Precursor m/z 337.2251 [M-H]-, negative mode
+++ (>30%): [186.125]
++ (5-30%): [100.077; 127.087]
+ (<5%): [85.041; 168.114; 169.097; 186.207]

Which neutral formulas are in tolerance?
C17H30N4O3 (+1.7 ppm), C15H35N2O4P (-3.2 ppm), C11H31N8O2P (+4.8 ppm), C16H34O7 (+5.7 ppm), C12H28F2N8O (-9.0 ppm); 18 CHNOPSFCl formulas within 10 ppm
What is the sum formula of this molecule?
C17H30N4O3
What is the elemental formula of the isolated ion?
C17H29N4O3-
What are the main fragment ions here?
186.125 C8H16N3O2-; 127.087 C6H11N2O-; 100.077 C5H10NO-
Connectivity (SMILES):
O=C(CN(C)CC(=O)NC(C)C)NC(=O)NCCC1=CCCCC1
MS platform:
Bruker timsTOF Pro 2
Which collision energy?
20/40/60 eV combined
CCS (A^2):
187.3
